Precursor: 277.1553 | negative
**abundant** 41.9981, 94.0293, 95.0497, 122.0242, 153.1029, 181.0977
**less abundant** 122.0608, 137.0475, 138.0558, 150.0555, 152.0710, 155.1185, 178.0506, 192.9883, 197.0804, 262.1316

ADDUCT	[M-H]-
CANDIDATE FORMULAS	C13H24F2N2S (-0.9 ppm), C10H23ClN6O (+1.4 ppm), C15H22N2O3 (-1.7 ppm), C8H19FN8O2 (+3.9 ppm); 7 CHNOPSFCl formulas within 5 ppm
FORMULA	C15H22N2O3
PRECURSOR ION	C15H21N2O3-
FRAGMENTS	181.0977 C9H13N2O2-; 153.1029 C8H13N2O-; 122.0242 C6H4NO2-; 95.0497 C6H7O-; 41.9981 CNO-
DIAGNOSTIC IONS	41.9981 = cyanate
SMILES	Cc1coc(C)c1C(=O)NCC(=O)NC1CCCCC1
INSTRUMENT	Orbitrap ID-X
COLLISION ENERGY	NCE 45
